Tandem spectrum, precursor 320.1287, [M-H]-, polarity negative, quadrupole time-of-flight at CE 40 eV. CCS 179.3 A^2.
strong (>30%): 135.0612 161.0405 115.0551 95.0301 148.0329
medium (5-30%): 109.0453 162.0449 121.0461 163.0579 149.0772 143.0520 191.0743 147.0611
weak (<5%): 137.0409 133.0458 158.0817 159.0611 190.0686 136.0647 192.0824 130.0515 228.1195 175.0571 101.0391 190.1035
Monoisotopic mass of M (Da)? 321.1376
Formulas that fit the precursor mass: C10H17F2N7O3 (-0.4 ppm), C9H21F2N3O7 (+3.8 ppm), C17H20FNO4 (-5.2 ppm), C18H18F3NO (+6.0 ppm); 41 CHNOPSFCl formulas within 10 ppm
What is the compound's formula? C17H20FNO4
Any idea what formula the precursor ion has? C17H19FNO4-
Degrees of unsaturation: 8
Any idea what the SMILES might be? c1ccc(C2CC2C(=O)N(CC(=O)O)C2CCOCC2)cc1F
